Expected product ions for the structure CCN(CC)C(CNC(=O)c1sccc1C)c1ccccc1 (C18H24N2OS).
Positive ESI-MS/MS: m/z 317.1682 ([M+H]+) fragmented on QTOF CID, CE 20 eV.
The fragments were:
[74.097,3]
[125.007,90]
[244.080,100]
[246.077,6]
[317.169,11]
CCS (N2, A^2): 175.9
